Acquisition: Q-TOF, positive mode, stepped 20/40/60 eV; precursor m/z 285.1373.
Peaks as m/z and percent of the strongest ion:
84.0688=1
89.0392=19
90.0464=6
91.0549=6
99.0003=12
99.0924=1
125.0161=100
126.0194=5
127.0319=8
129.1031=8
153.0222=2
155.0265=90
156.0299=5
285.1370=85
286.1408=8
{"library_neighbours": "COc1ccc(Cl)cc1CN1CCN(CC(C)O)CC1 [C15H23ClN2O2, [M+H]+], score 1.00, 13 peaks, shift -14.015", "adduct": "[M+H]+", "neutral_mass": "284.1292", "candidate_formulas": "C9H18F2N4O4 (+1.5 ppm), C14H21ClN2O2 (+3.1 ppm), C12H17F5N2 (-4.1 ppm), C15H16N4O2 (+9.5 ppm); 26 CHNOPSFCl formulas within 10 ppm", "formula": "C14H21ClN2O2", "fragments": "155.0265 C8H8ClO+, 127.0319 C7H8Cl+, 125.0161 C7H6Cl+, 99.0003 C5H4Cl+, 89.0392 C7H5+", "diagnostic_ions": "125.0161 = chlorobenzyl, 91.0549 = benzyl/tropylium", "name": "2-{4-[(5-chloro-2-methoxyphenyl)methyl]piperazin-1-yl}ethan-1-ol", "smiles": "c1(CN2CCN(CCO)CC2)cc(Cl)ccc1OC"}
